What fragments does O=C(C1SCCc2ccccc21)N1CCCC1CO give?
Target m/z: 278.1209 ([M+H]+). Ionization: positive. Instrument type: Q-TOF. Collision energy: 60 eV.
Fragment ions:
abundant (above 30% of base peak)	115.0549 116.0625
less abundant (5-30%)	134.0192 149.0427
low abundance (below 5%)	91.0549 105.0702
Ion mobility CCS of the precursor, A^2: 159.9
